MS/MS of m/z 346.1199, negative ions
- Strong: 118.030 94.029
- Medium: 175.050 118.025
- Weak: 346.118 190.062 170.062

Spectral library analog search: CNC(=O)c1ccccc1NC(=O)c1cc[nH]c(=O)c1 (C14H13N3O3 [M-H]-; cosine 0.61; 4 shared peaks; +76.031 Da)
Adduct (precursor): [M-H]-
Which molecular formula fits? C20H17N3O3
Major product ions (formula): 175.050 C9H7N2O2-, 118.030 C7H4NO-, 94.029 C5H4NO-
Moieties: amide, benzene ring, pyridine
Predicted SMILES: CNC(=O)c1cccc(NC(=O)c2cccc(Oc3ccncc3)c2)c1
Which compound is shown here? N-methyl-3-[3-(pyridin-4-yloxy)benzamido]benzamide
MS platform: Bruker timsTOF Pro 2
Collision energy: 40 eV
Collision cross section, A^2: 195.8
